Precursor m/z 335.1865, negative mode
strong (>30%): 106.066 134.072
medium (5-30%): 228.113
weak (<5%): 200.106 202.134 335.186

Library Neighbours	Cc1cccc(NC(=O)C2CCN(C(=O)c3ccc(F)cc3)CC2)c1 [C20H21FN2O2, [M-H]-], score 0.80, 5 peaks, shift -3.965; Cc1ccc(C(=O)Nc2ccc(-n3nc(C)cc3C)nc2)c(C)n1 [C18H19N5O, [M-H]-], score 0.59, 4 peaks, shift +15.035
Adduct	[M-H]-
Neutral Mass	336.1950
Formula	C20H24N4O
Fragments	228.113 C13H14N3O-; 202.134 C12H16N3-; 134.072 C7H8N3-; 106.066 C7H8N-
Groups	amide, benzene ring, piperidine
Smiles	Cc1cccc(NC(=O)C2CCN(c3ccc(C4CC4)nn3)CC2)c1
Instrument	Orbitrap ID-X
Collision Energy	NCE 45
